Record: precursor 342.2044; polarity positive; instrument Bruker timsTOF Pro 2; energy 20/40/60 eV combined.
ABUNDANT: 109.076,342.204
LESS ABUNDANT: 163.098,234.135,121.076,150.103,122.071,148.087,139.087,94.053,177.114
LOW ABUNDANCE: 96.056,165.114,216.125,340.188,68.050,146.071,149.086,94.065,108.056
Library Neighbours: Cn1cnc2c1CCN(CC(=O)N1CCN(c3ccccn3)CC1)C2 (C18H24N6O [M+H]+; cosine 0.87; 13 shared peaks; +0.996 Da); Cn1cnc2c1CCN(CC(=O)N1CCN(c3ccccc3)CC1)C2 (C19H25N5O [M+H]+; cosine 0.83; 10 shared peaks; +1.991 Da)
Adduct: [M+H]+
Candidate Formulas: C15H32ClNO5 (+0.7 ppm), C17H23N7O (+2.1 ppm), C13H31N3O5S (-3.9 ppm), C16H33ClFNOS (+4.6 ppm); 32 CHNOPSFCl formulas within 10 ppm
Formula: C17H23N7O
Fragments: 234.135 C11H16N5O+; 163.098 C8H11N4+; 109.076 C6H9N2+
Smiles: C1CN(C(=O)CN2CCc3c(ncn3C)C2)CCN1c1ncccn1
